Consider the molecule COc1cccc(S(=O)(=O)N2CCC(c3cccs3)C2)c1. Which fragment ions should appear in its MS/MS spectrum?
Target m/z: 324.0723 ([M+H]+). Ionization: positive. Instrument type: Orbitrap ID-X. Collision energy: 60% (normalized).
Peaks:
strong (>30%): 125.0601 97.0109 [C5H5S+] 137.0425 [C8H9S+] 95.0494 [C6H7O+]
medium (5-30%): 103.0545 58.9951 92.0259 [C6H4O+] 107.0496 [C7H7O+] 135.0265 [C8H7S+] 79.0544 [C6H7+]
